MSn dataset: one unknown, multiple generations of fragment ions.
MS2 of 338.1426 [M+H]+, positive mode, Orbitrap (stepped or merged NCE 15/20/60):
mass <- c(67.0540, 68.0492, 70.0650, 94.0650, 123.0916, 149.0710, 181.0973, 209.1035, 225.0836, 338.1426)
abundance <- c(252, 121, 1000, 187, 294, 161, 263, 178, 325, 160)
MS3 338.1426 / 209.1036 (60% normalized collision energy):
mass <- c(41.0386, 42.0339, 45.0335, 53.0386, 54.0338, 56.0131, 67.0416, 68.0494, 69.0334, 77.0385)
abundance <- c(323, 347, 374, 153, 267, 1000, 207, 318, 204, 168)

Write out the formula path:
C15H18F2N5O2+, minus C6H5F2N gives C9H13N4O2+
Formula	C15H17F2N5O2
Smiles	COCc1cn(C2CCN(C(=O)Nc3c(F)cccc3F)C2)nn1
